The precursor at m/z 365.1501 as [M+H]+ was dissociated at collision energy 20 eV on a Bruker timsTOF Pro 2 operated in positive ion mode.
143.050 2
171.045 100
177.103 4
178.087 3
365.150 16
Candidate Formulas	C21H20N2O4 (+1.4 ppm), C19H25O5P (-3.1 ppm), C22H21FN2S (+5.2 ppm), C21H20F4O (-6.1 ppm); 99 CHNOPSFCl formulas within 10 ppm
Formula	C21H20N2O4
Precursor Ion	C21H21N2O4+
Fragments	177.103 C10H13N2O+, 171.045 C11H7O2+
Groups	amide; phenol; benzene ring; piperidine; furan
Smiles	O=C(NC1CCN(C(=O)c2ccco2)CC1)c1cc(O)c2ccccc2c1
